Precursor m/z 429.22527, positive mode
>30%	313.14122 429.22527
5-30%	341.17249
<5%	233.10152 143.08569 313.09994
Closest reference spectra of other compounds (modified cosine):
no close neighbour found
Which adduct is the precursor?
[M+Na]+
Which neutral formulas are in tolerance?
C19H30F4N4O (+1.2 ppm), C23H34O6 (+1.3 ppm), C16H32ClFN8O (-2.7 ppm), C18H35ClN4O4 (+3.4 ppm), C17H30N10S (-3.7 ppm); 31 CHNOPSFCl formulas within 5 ppm
Deduce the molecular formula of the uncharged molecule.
C23H34O6
Parent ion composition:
C23H34NaO6+
Top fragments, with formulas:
341.17249 C19H26NaO4+; 313.14122 C17H22NaO4+; 143.08569 C11H11+
What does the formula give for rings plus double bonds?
7
Is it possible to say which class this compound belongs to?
Prenol lipids / Terpene lactones
Give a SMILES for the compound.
C=C1C(=O)OC2CC(C)=C(C(C)CCCOC(C)=O)C(OC(=O)CC(C)CC)C12
Which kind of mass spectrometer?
Orbitrap ID-X
CE:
stepped or merged NCE 20/30/60
